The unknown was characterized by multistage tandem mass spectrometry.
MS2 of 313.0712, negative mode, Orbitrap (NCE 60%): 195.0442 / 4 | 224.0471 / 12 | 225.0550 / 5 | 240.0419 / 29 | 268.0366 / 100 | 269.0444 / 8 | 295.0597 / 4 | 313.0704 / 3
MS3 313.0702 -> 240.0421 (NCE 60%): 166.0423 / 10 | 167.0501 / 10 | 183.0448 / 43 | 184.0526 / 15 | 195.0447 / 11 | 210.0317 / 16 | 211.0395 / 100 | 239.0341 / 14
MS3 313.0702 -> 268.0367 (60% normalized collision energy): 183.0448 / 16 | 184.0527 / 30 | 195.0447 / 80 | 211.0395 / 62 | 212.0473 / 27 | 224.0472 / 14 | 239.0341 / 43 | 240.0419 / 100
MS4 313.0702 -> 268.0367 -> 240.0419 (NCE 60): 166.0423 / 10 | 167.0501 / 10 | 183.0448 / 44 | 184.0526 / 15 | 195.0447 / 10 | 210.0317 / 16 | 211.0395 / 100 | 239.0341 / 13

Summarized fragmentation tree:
C17H13O6- -(C3H5O2)-> C14H8O4-
C17H13O6- -(C2H5O)-> C15H8O5- -(CO)-> C14H8O4-
- The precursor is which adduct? [M-H]-
- What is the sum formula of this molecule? C17H14O6
- Superclass/class: Anthracenes / Anthraquinones
- Biosynthetic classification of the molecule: Polyketides; Polycyclic aromatic polyketides; Anthraquinones and anthrones
- Translate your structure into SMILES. CC(O)Cc1cc(O)c2c(c1)C(=O)c1cc(O)cc(O)c1C2=O
- Compound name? 1,3,8-trihydroxy-6-[(2S)-2-hydroxypropyl]anthracene-9,10-dione
